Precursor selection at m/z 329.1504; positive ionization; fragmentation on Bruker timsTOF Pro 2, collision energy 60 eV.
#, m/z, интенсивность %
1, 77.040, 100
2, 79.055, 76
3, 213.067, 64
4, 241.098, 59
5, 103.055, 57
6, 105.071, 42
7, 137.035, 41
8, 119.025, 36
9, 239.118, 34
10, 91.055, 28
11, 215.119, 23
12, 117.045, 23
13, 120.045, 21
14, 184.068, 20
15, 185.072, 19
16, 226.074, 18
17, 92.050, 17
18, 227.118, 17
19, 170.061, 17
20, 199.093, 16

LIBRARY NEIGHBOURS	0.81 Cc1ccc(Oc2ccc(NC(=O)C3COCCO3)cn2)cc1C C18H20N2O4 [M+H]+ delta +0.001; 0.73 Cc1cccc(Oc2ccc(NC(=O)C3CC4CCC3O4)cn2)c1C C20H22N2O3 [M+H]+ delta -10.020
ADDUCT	[M+H]+
FORMULA	C18H20N2O4
PRECURSOR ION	C18H21N2O4+
DIAGNOSTIC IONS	91.055 = benzyl/tropylium; 77.040 = phenyl
SMILES	CCc1cccc(Oc2ccc(NC(=O)C3COCCO3)cn2)c1
